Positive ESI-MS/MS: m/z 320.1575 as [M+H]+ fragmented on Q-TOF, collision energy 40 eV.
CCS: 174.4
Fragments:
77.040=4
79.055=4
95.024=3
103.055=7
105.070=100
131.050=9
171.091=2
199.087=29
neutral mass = 319.1496
precursor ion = C17H20F2N3O+
formula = C17H19F2N3O
rdbe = 9
groups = amide; benzene ring; pyrazole
smiles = O=C(NCC1(C(F)F)CC1)c1ccn(CCc2ccccc2)n1
